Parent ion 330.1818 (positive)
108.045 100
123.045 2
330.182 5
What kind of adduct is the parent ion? [M+H]+
Candidate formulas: C11H23N9OS (-0.3 ppm), C10H25ClFN7O2 (+0.9 ppm), C9H25FN7O3P (+1.4 ppm), C18H23N3O3 (+1.8 ppm), C12H24N7O2P (+4.9 ppm); 36 CHNOPSFCl formulas within 10 ppm
Neutral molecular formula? C18H23N3O3
Fragment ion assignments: 108.045 C6H6NO+
SMILES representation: Cc1cc(C(=O)NC2CCN(C(=O)c3ccn(C)c3)CC2)c(C)o1
Annotated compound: 2,5-dimethyl-N-[1-(1-methyl-1H-pyrrole-3-carbonyl)piperidin-4-yl]furan-3-carboxamide
Which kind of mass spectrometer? Bruker timsTOF Pro 2
Which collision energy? 20 eV
Collision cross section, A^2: 185.6
